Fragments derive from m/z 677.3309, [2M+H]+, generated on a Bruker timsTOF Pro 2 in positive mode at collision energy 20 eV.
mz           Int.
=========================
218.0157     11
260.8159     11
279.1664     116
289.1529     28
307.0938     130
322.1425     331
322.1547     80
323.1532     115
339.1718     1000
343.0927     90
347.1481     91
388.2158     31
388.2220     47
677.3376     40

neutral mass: 338.1630
formula: C20H22N2O3
fragments: 339.1718 C20H23N2O3+; 322.1425 C20H20NO3+
rdbe: 11
smiles: NCc1ccc(-c2cccc(C(=O)NC3CCC(C(=O)O)C3)c2)cc1
